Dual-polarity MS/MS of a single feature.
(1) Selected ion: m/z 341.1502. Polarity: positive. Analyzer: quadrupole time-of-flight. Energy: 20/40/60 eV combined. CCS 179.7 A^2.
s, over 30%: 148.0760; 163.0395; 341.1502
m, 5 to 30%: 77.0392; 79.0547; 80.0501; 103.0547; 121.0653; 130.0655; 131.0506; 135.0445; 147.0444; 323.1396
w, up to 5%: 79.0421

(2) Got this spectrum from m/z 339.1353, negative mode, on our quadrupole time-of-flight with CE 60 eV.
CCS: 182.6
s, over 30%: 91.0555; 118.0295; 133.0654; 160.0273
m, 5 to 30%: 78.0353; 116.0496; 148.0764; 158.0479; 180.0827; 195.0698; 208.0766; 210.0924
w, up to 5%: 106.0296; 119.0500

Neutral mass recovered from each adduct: 340.1429 from 341.1502 as [M+H]+; 340.1426 from 339.1353 as [M-H]-.
Q: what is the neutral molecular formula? C19H20N2O4. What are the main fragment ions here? from the [M-H]- precursor, 148.0764 C9H10NO-; 133.0654 C9H9O-; 118.0295 C7H4NO-; 91.0555 C7H7-; 78.0353 C5H4N-. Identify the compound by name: rac-3-methyl-5-{methyl[(2R,3S)-2-(pyridin-3-yl)oxolan-3-yl]carbamoyl}benzoic acid. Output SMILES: Cc1cc(C(=O)O)cc(C(=O)N(C)C2CCOC2c2cccnc2)c1.
